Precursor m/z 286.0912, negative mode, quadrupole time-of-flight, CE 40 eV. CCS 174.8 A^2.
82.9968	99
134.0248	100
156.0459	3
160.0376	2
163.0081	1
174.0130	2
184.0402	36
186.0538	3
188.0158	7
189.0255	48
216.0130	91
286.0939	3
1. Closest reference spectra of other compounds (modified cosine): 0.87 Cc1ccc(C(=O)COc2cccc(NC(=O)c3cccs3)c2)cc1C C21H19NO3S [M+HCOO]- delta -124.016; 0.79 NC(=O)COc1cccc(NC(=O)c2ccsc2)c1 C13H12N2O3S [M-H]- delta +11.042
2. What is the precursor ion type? [M-H]-
3. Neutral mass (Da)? 287.0980
4. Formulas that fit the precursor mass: C9H17N7S2 (-0.7 ppm), C16H17NO2S (+1.7 ppm), C9H20ClFN3O2P (+6.6 ppm); 31 CHNOPSFCl formulas within 10 ppm
5. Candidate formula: C16H17NO2S
6. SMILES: c1(OC2CCCC2)cccc(NC(=O)c2ccsc2)c1
